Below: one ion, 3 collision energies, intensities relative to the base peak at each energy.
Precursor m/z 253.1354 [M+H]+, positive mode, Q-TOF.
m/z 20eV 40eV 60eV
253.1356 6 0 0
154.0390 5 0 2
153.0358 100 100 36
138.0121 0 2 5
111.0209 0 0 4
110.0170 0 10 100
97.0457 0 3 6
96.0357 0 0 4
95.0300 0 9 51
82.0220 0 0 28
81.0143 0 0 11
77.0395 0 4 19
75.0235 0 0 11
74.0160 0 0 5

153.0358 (C8H6FO2+) dominates at low energy and 110.0170 (C6H3FO+) at high energy.
Question: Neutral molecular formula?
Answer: C13H17FN2O2
Question: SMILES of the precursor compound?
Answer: N1(C(=O)c2ccc(OC)cc2F)CCNC(C)C1
